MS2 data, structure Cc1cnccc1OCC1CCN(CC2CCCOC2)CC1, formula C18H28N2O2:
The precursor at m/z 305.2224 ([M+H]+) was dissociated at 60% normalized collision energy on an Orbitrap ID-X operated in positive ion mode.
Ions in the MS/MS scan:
41.0385:9[C3H5+] 43.0178:8[C2H3O+] 55.0541:14[C4H7+] 57.0333:17[C3H5O+] 68.0493:7[C4H6N+] 69.0696:23[C5H9+] 70.0649:6[C4H8N+] 79.0540:13[C6H7+] 81.0696:35[C6H9+] 82.0648:11[C5H8N+] 83.0728:6[C5H9N+] 95.0727:6[C6H9N+] 96.0805:11[C6H10N+] 98.0962:43[C6H12N+] 110.0962:54[C7H12N+] 112.1118:16[C7H14N+] 176.1071:9[C11H14NO+] 196.1695:100[C12H22NO+] 217.0888:12 219.1495:63[C13H19N2O+]
